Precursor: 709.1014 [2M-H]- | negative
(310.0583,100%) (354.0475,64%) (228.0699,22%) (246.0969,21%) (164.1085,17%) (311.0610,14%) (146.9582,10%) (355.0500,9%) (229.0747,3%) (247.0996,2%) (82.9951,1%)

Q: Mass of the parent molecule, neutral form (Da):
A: 355.0548
Q: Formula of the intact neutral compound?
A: C15H17NO5S2
Q: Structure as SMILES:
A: O=S(=O)(c1cc(C(=O)O)cs1)N(CC(C)C)c1cccc(O)c1
Q: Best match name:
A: 5-[(3-hydroxyphenyl)(2-methylpropyl)sulfamoyl]thiophene-3-carboxylic acid
Q: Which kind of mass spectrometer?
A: Bruker timsTOF Pro 2
Q: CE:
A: 40 eV
Q: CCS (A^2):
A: 247.1
